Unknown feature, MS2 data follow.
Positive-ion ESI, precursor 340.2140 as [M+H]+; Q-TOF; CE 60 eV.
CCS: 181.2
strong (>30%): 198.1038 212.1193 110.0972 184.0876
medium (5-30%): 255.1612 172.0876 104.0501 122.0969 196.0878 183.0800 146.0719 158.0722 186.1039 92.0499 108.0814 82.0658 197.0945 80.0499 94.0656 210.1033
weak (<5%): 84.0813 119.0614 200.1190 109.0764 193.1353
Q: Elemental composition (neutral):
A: C19H25N5O
Q: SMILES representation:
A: CCN1CCC(N2CCC(c3nc(-c4ccccc4)n[nH]3)CC2)C1=O
Q: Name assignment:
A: 1-ethyl-3-[4-(3-phenyl-1H-1,2,4-triazol-5-yl)piperidin-1-yl]pyrrolidin-2-one
